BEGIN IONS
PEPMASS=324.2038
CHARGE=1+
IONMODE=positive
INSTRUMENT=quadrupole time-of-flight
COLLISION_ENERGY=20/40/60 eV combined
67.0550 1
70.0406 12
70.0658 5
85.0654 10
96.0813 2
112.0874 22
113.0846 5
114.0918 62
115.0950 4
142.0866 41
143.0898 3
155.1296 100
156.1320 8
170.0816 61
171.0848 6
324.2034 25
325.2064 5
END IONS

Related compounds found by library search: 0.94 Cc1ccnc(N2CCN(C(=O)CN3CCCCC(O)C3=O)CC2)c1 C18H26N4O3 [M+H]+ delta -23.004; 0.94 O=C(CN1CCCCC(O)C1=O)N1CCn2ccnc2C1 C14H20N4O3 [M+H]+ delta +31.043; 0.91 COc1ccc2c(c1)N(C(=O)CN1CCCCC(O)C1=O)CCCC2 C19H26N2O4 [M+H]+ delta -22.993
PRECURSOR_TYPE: [M+H]+
Empirical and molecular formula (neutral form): C15H25N5O3
Which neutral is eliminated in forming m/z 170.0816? C7H14N4
Unsaturation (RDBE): 6
What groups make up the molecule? amide; lactam; alcohol
What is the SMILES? CC(C)n1cnnc1CN(C)C(=O)CN1CCCCC(O)C1=O
